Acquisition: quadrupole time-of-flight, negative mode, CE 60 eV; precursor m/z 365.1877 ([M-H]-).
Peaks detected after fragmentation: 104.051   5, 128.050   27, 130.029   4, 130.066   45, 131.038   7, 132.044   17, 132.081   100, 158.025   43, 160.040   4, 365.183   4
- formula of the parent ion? C22H25N2O3-
- Fragment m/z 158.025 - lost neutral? C13H21NO
- Provide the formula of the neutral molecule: C22H26N2O3
- Which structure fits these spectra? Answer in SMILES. COC(C)CC(=O)Nc1ccc(CC(=O)N2CCCc3ccccc32)cc1
- So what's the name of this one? 3-methoxy-N-{4-[2-oxo-2-(1,2,3,4-tetrahydroquinolin-1-yl)ethyl]phenyl}butanamide
